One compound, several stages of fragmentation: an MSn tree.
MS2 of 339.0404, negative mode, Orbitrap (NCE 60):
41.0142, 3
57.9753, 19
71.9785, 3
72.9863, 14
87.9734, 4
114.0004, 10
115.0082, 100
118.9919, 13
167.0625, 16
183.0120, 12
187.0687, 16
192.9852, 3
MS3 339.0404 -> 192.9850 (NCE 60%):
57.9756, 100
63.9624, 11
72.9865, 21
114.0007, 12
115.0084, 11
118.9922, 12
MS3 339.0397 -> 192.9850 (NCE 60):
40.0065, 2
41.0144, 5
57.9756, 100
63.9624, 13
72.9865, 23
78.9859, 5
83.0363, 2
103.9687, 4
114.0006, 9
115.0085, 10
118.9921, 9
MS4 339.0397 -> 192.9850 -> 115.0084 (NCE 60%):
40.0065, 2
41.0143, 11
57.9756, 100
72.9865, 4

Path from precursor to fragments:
C10H13F2N4O3S2- -(C7H8F2O)-> C3H5N4O2S2- -(CH2O2S)-> C2H3N4S-
Which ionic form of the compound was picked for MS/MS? [M-H]-. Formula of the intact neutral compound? C10H14F2N4O3S2. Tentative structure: CS(=O)(=O)Nc1nnc(NC(=O)C2CCCC(F)(F)C2)s1.
